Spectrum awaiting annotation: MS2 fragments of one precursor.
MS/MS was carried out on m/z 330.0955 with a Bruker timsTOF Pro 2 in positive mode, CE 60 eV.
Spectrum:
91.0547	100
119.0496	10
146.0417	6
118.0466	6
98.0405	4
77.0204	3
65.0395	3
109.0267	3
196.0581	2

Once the [M+H]+ adduct is accounted for, M = 330.0955 - 1.0073 = 329.0882 Da.
Searched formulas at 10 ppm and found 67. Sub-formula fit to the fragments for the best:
C10H12FN7O5 -0.5 ppm, 100%
C16H10F3N5 -1.8 ppm, 100%
C15H14F3NO4 +2.2 ppm, 100%
C13H11F4N5O -5.3 ppm, 100%
Equal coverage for C15H14F3NO4 and C16H10F3N5 in the MS/MS; the formula we report is C15H14F3NO4 (+2.2 ppm, RDBE 8).
Given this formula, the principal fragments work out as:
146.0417 C6H6F2NO+, loss of C9H9FO3
119.0496 C8H7O+, loss of C7H8F3NO3
118.0466 C5H6F2N+, loss of C10H9FO4
91.0547 C7H7+, loss of C8H8F3NO4; benzyl/tropylium
77.0204 C3H3F2+, loss of C12H12FNO4
Our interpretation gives 1-(2,3-dihydro-1-benzofuran-3-carbonyl)-3-(trifluoromethyl)pyrrolidine-3-carboxylic acid (C15H14F3NO4): O=C(C1COc2ccccc21)N1CCC(C(=O)O)(C(F)(F)F)C1
